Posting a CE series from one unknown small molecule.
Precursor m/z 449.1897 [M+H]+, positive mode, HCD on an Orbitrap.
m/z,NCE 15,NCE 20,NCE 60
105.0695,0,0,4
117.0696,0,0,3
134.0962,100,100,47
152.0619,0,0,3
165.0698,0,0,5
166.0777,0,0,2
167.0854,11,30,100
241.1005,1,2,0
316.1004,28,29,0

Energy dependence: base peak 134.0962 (C9H12N+) at low CE -> 167.0854 (C13H11+) at high CE.
1. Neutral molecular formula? C26H28N2O3S
2. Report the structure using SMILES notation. O=C(CC(c1ccccc1)c1ccccc1)NCCS(=O)(=O)N1CCc2ccccc2C1
